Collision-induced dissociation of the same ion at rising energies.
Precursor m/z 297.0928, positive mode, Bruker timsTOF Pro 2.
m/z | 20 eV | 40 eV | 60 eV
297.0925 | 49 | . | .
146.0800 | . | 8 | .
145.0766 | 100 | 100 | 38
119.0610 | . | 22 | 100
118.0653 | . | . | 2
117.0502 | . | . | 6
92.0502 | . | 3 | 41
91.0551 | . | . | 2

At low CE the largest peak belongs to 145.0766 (C9H9N2+); by high CE, 119.0610 (C7H7N2+) is largest.
{"adduct": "[M+H]+", "fragments": "145.0766 C9H9N2+; 119.0610 C7H7N2+", "formula": "C14H12N6S", "smiles": "c12ccc(C)cn1cc(CSc1ncc(C#N)c(N)n1)n2"}
